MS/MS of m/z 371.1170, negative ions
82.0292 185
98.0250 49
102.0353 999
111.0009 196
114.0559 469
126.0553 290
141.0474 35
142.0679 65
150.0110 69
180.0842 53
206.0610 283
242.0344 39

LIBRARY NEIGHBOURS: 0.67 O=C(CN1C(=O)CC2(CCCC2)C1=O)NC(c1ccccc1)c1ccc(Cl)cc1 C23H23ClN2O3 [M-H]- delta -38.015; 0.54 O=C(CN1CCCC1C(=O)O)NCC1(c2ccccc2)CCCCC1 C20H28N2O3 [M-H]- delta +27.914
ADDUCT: [M-H]-
NEUTRAL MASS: 372.1241
FORMULA: C20H21ClN2O3
FRAGMENTS: 126.0553 C6H8NO2-; 114.0559 C5H8NO2-; 102.0353 C7H4N-
RDBE: 11
SMILES: O=C(CN1CCCC1C(=O)O)NC(c1ccccc1)c1cccc(Cl)c1
NAME: 1-({[(3-chlorophenyl)(phenyl)methyl]carbamoyl}methyl)pyrrolidine-2-carboxylic acid
INSTRUMENT: Bruker timsTOF Pro 2
COLLISION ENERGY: 60 eV
CCS: 259.1
